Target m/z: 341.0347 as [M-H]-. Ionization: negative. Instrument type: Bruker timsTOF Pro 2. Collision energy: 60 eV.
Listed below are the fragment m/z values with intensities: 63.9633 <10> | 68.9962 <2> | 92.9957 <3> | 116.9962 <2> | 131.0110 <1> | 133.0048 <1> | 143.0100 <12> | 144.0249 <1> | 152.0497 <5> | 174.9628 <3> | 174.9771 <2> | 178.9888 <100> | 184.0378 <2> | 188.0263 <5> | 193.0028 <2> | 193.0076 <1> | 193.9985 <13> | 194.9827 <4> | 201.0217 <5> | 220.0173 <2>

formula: C12H14ClF3N2O2S
groups: secondary amine; sulfonamide; benzene ring; piperidine; trifluoromethyl; aryl chloride
smiles: O=S(=O)(NC1CCNCC1)c1ccc(Cl)cc1C(F)(F)F
